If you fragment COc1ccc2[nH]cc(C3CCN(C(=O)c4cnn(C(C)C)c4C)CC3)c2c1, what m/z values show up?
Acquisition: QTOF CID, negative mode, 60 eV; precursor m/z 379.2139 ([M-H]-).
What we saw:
mz <- c(81.046, 123.092, 131.037, 144.046, 157.053, 158.061, 170.061, 213.102)
intensity <- c(24, 39, 14, 16, 58, 100, 16, 16)
